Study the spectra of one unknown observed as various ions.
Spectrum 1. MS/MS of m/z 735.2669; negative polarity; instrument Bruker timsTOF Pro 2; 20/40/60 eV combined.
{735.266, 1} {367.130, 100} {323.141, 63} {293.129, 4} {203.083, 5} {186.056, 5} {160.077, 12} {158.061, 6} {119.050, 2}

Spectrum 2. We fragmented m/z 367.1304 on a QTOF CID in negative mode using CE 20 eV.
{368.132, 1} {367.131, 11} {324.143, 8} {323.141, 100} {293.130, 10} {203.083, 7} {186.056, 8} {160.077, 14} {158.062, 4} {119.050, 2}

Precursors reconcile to 368.1371 from 735.2669 as [2M-H]-, 368.1377 from 367.1304 as [M-H]-.
{"formula": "C20H20N2O5", "fragments": "from the [M-H]- precursor, 323.141 C19H19N2O3-; 293.130 C18H17N2O2-; 203.083 C11H11N2O2-; 186.056 C11H8NO2-; 160.077 C10H10NO-", "smiles": "COc1ccc(CNC(=O)C2CC(=O)N(C)c3ccccc32)cc1C(=O)O", "name": "2-methoxy-5-{[(1-methyl-2-oxo-1,2,3,4-tetrahydroquinolin-4-yl)formamido]methyl}benzoic acid"}
